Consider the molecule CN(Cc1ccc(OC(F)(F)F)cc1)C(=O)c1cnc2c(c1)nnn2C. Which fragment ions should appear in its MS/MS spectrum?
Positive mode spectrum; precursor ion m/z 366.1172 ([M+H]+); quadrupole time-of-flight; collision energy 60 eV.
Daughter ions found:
MZ: 134.0590 175.0370 89.0388 133.0402 109.0451 163.0618 162.0776 107.0481
Abund: 1.000 0.162 0.145 0.115 0.099 0.088 0.067 0.065
assignment: [C8H8NO+] [C8H6F3O+] [C7H5+] - - [C7H7N4O+] [C7H8N5+] [C7H7O+]
CCS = 175.3
